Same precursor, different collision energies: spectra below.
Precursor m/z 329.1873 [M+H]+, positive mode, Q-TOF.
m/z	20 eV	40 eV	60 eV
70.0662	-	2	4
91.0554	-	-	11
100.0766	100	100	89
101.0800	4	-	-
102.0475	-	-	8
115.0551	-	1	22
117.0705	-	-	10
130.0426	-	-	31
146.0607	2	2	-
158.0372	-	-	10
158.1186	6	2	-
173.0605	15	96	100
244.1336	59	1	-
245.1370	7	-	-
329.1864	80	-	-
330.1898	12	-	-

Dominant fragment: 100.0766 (C5H10NO+) at low energy, 173.0605 (C11H9O2+) at high energy.
Q: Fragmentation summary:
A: 244.1336 C15H18NO2+; 173.0605 C11H9O2+; 158.0372 C10H6O2+; 130.0426 C9H6O+; 115.0551 C9H7+; 100.0766 C5H10NO+; 91.0554 C7H7+
Q: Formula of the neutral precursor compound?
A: C19H24N2O3
Q: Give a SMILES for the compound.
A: CCc1ccc2occ(C(=O)N3CC(CN4CCOCC4)C3)c2c1
